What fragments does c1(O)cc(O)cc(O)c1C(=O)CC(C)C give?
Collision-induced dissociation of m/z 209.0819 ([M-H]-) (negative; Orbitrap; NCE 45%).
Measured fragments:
[41.0032,10] <C2HO->,[57.0345,8],[59.0138,7],[65.0033,10],[81.0346,76] <C5H5O->,[83.0139,9],[99.0817,8],[101.0609,7],[107.0140,8] <C6H3O2->,[122.0375,14] <C7H6O2->,[123.0817,32],[124.0167,3] <C6H4O3->,[125.0246,11] <C6H5O3->,[125.0609,46] <C7H9O2->,[141.0923,2],[147.0818,3] <C10H11O->,[151.0038,9] <C7H3O4->,[165.0922,100] <C10H13O2->,[191.0713,3] <C11H11O3->,[209.0817,9] <C11H13O4->.
